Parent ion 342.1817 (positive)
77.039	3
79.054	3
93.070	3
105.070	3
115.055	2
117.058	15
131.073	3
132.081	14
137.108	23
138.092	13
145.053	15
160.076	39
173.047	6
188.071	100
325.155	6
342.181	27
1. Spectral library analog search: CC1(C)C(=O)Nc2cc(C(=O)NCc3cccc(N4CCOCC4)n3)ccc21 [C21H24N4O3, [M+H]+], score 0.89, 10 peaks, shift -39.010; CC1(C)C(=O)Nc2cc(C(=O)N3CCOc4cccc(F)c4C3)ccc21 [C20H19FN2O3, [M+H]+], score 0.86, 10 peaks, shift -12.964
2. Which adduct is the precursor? [M+H]+
3. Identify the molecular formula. C19H23N3O3
4. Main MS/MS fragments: 188.071 C11H10NO2+, 160.076 C10H10NO+, 137.108 C8H13N2+
5. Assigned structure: CC1(C)C(=O)Nc2cc(C(=O)NC3CCC(=O)NC3C3CC3)ccc21
6. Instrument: Bruker timsTOF Pro 2
7. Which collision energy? stepped 20/40/60 eV
8. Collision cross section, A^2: 195.2
